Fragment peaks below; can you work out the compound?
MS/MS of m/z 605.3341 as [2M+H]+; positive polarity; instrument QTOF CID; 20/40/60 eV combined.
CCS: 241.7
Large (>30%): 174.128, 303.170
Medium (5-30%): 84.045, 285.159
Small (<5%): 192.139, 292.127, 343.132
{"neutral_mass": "302.1630", "precursor_ion": "C34H45N4O6+", "fragments": "303.170 C17H23N2O3+; 285.159 C17H21N2O2+; 174.128 C12H16N+; 84.045 C4H6NO+", "formula": "C17H22N2O3", "rdbe": "8", "groups": "amide; lactam; alcohol; benzene ring; piperidine", "smiles": "O=C1CCC(C(=O)N2CCC(c3ccccc3CO)CC2)N1"}
